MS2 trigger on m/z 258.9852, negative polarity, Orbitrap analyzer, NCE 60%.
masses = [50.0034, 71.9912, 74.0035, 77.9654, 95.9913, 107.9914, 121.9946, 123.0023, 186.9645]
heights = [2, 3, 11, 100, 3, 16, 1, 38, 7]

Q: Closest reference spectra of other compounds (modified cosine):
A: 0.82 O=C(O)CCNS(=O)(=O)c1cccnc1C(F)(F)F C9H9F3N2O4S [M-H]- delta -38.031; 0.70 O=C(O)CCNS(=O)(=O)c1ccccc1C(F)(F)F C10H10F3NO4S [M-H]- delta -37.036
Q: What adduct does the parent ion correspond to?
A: [M-H]-
Q: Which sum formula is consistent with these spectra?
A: C8H8N2O4S2
Q: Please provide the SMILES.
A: O=S(=O)(NCCC(=O)O)c1ccsc1C#N
Q: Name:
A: 3-[(2-Cyanothiophen-3-yl)sulfonylamino]propanoic acid
